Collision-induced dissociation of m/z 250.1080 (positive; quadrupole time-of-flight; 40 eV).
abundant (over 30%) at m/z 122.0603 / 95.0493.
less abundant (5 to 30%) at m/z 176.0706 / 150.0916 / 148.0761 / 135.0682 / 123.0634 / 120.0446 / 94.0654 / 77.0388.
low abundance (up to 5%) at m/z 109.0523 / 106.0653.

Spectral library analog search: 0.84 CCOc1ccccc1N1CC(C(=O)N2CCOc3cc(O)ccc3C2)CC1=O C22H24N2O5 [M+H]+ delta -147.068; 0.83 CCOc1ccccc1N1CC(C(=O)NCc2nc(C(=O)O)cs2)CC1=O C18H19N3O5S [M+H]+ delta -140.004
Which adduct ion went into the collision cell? [M+H]+
Candidate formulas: C13H15NO4 (+2.5 ppm), C11H17F2NOS (+3.3 ppm), C8H16ClN5O2 (+5.9 ppm); 10 CHNOPSFCl formulas within 10 ppm
Anyone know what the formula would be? C13H15NO4
Give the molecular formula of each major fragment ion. 150.0916 C9H12NO+; 148.0761 C9H10NO+; 135.0682 C8H9NO+; 122.0603 C7H8NO+; 120.0446 C7H6NO+; 95.0493 C6H7O+; 94.0654 C6H8N+; 77.0388 C6H5+
Key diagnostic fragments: 77.0388 = phenyl
Identify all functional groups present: carboxylic acid; lactam; benzene ring
Report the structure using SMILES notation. CCOc1ccccc1N1CC(C(=O)O)CC1=O
